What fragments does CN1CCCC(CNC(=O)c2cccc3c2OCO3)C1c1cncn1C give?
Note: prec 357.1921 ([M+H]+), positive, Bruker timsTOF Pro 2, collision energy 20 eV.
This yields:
83.0614:6[C4H7N2+] 110.0971:29[C7H12N+] 149.0239:3[C8H5O3+] 180.1502:3[C10H18N3+] 192.1505:17[C11H18N3+] 275.1400:9[C15H19N2O3+] 326.1508:66[C18H20N3O3+] 357.1933:100[C19H25N4O3+]
CCS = 187.8
